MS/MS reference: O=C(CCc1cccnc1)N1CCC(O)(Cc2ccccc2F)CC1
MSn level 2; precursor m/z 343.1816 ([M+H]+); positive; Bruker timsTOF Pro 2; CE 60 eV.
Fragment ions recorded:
Dominant [30-100%]:
106.0656 [C7H8N+] 134.0602 [C8H8NO+]
Intermediate [5-30%]:
77.0392 78.0344 79.0548 92.0499 [C6H6N+] 93.0575 [C6H7N+] 109.0452 [C7H6F+] 123.0611 [C8H8F+] 133.0453 [C9H6F+] 135.0481 150.0718 [C9H9FN+] 163.0897
Minor [0-5%]:
80.0501 82.0658 [C5H8N+] 83.0734 [C5H9N+] 94.0655 [C6H8N+] 103.0547 [C8H7+] 147.0609 [C10H8F+]
